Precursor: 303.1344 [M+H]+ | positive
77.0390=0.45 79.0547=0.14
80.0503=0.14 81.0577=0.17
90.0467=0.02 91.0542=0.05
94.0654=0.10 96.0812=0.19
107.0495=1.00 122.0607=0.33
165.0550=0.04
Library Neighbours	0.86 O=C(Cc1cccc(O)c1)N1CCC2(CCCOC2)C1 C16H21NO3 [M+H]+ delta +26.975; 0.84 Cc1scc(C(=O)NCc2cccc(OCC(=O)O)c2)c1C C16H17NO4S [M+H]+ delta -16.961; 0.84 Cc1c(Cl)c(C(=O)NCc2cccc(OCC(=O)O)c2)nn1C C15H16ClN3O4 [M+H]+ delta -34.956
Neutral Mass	302.1267
Formula	C16H18N2O4
Fragments	122.0607 C7H8NO+, 107.0495 C7H7O+, 96.0812 C6H10N+, 94.0654 C6H8N+, 81.0577 C5H7N+, 80.0503 C5H6N+, 79.0547 C6H7+, 77.0390 C6H5+
Smiles	Cc1ccc(C(=O)NCc2cccc(OCC(=O)O)c2)n1C
Instrument	Bruker timsTOF Pro 2
Collision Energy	60 eV
Ccs	168.4
